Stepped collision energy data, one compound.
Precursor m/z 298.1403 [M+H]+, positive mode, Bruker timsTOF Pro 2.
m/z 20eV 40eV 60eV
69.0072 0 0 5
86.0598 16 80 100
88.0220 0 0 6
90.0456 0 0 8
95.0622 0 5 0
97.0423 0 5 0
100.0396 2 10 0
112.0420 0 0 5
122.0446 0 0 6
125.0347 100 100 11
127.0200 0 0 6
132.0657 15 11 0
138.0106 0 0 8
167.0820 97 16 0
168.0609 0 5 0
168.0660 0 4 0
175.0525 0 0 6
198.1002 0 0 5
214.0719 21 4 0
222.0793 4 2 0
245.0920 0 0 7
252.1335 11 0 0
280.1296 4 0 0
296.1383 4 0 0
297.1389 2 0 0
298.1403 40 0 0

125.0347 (C5H5N2O2+) is most intense at low collision energy but is overtaken by 86.0598 (C4H8NO+) at high collision energy.
Q: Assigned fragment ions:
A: 252.1335 C12H18N3O3+; 167.0820 C8H11N2O2+; 132.0657 C5H10NO3+; 125.0347 C5H5N2O2+; 86.0598 C4H8NO+
Q: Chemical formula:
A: C13H19N3O5
Q: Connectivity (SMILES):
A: CC(C)c1noc(CCC(=O)N2CCOCC2C(=O)O)n1
